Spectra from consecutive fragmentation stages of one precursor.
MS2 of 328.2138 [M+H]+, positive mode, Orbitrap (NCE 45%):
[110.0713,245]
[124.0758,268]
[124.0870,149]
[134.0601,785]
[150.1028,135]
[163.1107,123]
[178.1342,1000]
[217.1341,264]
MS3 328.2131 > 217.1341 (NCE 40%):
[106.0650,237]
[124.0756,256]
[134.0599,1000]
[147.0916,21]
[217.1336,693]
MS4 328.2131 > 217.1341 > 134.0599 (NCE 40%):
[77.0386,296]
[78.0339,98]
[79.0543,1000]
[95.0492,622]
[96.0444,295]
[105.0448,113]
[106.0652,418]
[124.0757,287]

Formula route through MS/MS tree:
C18H26N5O+ -(C5H9N3)-> C13H17N2O+ -(C5H9N)-> C8H8NO+
So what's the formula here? C18H25N5O
Propose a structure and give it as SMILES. CCc1cncc(C(=O)NC2CCCN(c3cc(C)nn3C)C2)c1
